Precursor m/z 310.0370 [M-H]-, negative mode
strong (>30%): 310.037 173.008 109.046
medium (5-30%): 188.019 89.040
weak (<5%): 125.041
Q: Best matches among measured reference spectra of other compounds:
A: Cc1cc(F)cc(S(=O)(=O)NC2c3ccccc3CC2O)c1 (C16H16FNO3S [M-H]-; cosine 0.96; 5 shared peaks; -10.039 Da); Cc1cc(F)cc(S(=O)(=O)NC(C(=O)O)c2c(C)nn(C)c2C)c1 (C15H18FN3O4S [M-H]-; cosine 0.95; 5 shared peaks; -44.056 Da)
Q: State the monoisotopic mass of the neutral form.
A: 311.0439
Q: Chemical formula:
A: C11H12F3NO4S
Q: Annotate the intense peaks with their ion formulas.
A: 188.019 C7H7FNO2S-; 109.046 C7H6F-; 89.040 C7H5-
Q: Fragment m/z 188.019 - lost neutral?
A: C4H4F2O2
Q: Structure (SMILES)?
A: Cc1ccc(S(=O)(=O)NC(CC(F)F)C(=O)O)cc1F
Q: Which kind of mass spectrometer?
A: Bruker timsTOF Pro 2
Q: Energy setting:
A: 20/40/60 eV combined
Q: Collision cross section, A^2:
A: 160.8
